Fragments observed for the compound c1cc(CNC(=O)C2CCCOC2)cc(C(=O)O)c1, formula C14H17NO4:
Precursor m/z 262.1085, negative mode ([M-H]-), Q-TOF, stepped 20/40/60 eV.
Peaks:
* mz=98.0598 int=6
* mz=128.0713 int=70
* mz=218.1186 int=100
* mz=262.1080 int=61
Collision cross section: 171.3
